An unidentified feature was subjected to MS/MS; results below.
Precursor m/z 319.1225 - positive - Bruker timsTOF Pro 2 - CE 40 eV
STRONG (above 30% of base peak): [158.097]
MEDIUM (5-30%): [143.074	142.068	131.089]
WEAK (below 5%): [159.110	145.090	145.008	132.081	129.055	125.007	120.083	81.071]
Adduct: [M+H]+
Formula: C15H18N4O2S
Smiles: Cc1cccc2[nH]cc(CCNS(=O)(=O)c3cnn(C)c3)c12
